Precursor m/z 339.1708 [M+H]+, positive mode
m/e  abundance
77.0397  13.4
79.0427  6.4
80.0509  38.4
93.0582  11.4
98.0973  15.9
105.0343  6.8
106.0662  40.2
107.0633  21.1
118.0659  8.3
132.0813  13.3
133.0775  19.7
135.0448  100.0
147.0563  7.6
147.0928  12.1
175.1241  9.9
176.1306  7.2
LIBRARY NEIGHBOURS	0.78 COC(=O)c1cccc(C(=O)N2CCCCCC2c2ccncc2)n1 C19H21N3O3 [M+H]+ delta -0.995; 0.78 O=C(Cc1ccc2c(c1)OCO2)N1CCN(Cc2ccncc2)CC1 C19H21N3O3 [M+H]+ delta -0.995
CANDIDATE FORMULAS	C20H22N2O3 (+1.4 ppm), C8H22F4N8S (+3.2 ppm), C14H23N6O2P (+4.5 ppm), C16H28ClFO4 (-7.4 ppm); 45 CHNOPSFCl formulas within 10 ppm
FORMULA	C20H22N2O3
GROUPS	amide; benzene ring; pyridine
SMILES	O=C(Cc1ccc2c(c1)OCO2)N1CCCCCC1c1ccncc1
NAME	2-(1,3-dioxaindan-5-yl)-1-[2-(pyridin-4-yl)azepan-1-yl]ethan-1-one
INSTRUMENT	Bruker timsTOF Pro 2
COLLISION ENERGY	60 eV
CCS	181.2
